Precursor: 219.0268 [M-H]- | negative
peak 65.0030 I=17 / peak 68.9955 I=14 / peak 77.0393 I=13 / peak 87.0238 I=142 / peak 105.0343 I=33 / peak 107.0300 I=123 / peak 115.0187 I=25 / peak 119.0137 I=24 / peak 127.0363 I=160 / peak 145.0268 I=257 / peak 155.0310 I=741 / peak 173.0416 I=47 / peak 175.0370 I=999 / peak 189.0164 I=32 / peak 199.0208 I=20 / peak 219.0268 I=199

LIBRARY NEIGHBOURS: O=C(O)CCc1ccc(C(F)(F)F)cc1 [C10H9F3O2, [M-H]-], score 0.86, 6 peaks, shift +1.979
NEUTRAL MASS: 220.0347
FORMULA: C9H7F3O3
FRAGMENTS: 175.0370 C8H6F3O-; 155.0310 C8H5F2O-; 145.0268 C7H4F3-; 127.0363 C7H5F2-; 87.0238 C7H3-
GROUPS: carboxylic acid, alcohol, benzene ring, trifluoromethyl
SMILES: O=C(O)C(O)c1cccc(C(F)(F)F)c1
NAME: 3-(Trifluoromethyl)mandelic acid
INSTRUMENT: Orbitrap ID-X, MSn scans merged into one pseudo-MS2
COLLISION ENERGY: merged NCE 15/20/40/60
